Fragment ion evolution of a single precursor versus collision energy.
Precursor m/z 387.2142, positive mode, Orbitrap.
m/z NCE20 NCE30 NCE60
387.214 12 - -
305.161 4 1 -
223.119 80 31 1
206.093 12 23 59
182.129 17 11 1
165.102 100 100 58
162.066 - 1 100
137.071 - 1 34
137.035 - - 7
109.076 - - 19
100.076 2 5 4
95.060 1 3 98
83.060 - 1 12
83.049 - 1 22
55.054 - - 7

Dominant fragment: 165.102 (C9H13N2O+) at low energy, 162.066 (C8H8N3O+) at high energy.
- What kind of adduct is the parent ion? [M+H]+
- Note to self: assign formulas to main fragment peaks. 223.119 C10H15N4O2+, 206.093 C10H12N3O2+, 182.129 C9H16N3O+, 165.102 C9H13N2O+, 162.066 C8H8N3O+, 137.071 C7H9N2O+, 109.076 C6H9N2+, 95.060 C5H7N2+
- Which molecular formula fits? C19H26N6O3
- Translate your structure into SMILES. Cn1cc(C2OCCCC2NC(=O)Nc2ccc(N3CCOCC3)nc2)cn1
